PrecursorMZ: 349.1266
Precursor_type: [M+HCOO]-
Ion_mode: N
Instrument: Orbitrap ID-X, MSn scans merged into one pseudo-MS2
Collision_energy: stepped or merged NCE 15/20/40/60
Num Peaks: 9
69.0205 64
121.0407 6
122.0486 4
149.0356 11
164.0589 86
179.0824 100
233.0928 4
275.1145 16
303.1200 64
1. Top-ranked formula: C13H16N6O3
2. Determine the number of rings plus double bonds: 9
3. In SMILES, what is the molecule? COc1ccc(NC(C)=O)cc1NC(=O)CCn1cnnn1
